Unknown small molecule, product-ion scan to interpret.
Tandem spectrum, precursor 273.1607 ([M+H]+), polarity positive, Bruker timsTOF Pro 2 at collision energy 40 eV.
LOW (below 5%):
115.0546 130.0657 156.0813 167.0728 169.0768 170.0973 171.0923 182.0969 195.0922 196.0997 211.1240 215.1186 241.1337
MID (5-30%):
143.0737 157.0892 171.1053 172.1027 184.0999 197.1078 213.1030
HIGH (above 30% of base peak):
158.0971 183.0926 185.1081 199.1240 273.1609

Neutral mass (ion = [M+H]+): 273.1607 - 1.0073 = 272.1534 Da.
10 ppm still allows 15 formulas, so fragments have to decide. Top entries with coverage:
C7H22FN6O2P +3.1 ppm, 75%
C16H20N2O2 +3.5 ppm, 93%
C9H17FN8O +9.1 ppm, 93%
C11H18F2N6 -9.8 ppm, 64%
Result: C16H20N2O2 (+3.5 ppm, RDBE 8). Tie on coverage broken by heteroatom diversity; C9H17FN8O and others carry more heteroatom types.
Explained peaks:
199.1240 C13H15N2+, loss of C3H6O2 (methyl acetate or propionic acid)
197.1078 C13H13N2+, loss of C3H8O2
185.1081 C12H13N2+, loss of C4H8O2
184.0999 C12H12N2+, loss of C4H9O2
183.0926 C12H11N2+, loss of C4H10O2
158.0971 C11H12N+, loss of C5H9NO2
143.0737 C10H9N+, loss of C6H12NO2
In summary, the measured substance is Cc1nc2ccccc2c(N2CCOC(CO)C2)c1C, of composition C16H20N2O2.
